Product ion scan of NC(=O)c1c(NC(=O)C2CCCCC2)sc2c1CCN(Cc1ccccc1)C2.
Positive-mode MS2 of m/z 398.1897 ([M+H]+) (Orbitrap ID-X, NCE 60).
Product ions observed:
| Mass | Abundance % |
| :-: | :-: |
| 83.0851 | 6 |
| 91.0538 | 100 |
| 120.0804 | 11 |
| 152.0160 | 3 |
| 169.0427 | 5 |
| 170.0268 | 3 |
